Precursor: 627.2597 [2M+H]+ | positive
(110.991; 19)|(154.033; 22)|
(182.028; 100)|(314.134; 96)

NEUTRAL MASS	313.1260
FORMULA	C14H20FN3O2S
SMILES	CN(CC(=O)N1CCNCC(C)(F)C1)C(=O)c1ccsc1
INSTRUMENT	Bruker timsTOF Pro 2
COLLISION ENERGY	20/40/60 eV combined
CCS	238.7
